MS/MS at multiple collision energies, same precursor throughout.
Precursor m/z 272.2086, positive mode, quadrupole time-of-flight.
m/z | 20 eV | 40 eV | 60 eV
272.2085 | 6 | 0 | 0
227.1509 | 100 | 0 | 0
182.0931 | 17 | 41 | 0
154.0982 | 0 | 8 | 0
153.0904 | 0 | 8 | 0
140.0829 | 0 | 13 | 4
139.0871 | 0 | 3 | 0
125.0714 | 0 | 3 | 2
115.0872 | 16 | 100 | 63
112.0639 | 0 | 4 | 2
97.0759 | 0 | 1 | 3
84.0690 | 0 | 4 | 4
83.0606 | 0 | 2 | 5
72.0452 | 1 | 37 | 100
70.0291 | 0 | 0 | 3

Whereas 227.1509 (C10H19N4O2+) is the most intense fragment under gentle conditions, 72.0452 (C3H6NO+) prevails under harsh ones.
{"adduct": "[M+H]+", "fragments": "227.1509 C10H19N4O2+, 182.0931 C8H12N3O2+, 140.0829 C6H10N3O+, 115.0872 C5H11N2O+, 72.0452 C3H6NO+", "formula": "C12H25N5O2", "name": "4-{2-[(dimethylcarbamoyl)amino]ethyl}-N,N-dimethylpiperazine-1-carboxamide", "smiles": "CN(C)C(=O)NCCN1CCN(C(=O)N(C)C)CC1"}
